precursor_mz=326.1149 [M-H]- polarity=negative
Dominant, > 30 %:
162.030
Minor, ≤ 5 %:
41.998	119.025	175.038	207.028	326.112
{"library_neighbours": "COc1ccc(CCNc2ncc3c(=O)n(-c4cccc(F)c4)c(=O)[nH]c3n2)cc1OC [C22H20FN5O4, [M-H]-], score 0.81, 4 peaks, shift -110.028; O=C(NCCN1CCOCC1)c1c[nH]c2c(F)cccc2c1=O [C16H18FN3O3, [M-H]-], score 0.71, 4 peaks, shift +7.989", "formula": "C17H17N3O4", "precursor_ion": "C17H16N3O4-", "groups": "methoxy; benzene ring; pyridine; pyrimidine", "smiles": "COc1ccc(CCn2c(=O)[nH]c3cccnc3c2=O)cc1OC", "instrument": "Orbitrap ID-X", "collision_energy": "NCE 45"}
